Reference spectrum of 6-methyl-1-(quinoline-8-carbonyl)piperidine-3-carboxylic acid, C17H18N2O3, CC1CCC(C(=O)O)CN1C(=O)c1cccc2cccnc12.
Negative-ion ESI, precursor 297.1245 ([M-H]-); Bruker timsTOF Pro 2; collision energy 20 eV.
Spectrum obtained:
# peak_mz	I
297.1248	100
128.0515	40
253.1369	31
128.0479	9
142.0618	7
CCS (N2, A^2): 182.4
